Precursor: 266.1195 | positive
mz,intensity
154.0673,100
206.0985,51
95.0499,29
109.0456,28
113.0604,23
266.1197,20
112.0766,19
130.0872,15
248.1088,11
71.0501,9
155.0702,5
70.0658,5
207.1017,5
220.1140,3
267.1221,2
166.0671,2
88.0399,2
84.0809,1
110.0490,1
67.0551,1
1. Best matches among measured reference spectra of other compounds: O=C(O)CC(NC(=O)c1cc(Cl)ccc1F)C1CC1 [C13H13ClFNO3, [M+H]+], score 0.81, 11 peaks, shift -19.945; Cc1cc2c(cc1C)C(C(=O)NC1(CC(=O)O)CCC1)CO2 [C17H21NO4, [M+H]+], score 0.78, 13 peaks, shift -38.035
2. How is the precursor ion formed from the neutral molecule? [M+H]+
3. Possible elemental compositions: C14H16FNO3 (+3.0 ppm), C11H21Cl2N3 (+3.7 ppm), C10H15N7S (+4.7 ppm); 17 CHNOPSFCl formulas within 10 ppm
4. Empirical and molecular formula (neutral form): C14H16FNO3
5. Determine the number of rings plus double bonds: 7
6. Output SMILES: O=C(O)CC(NC(=O)Cc1cccc(F)c1)C1CC1
7. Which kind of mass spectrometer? Bruker timsTOF Pro 2
8. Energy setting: 20 eV
9. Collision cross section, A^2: 157.6
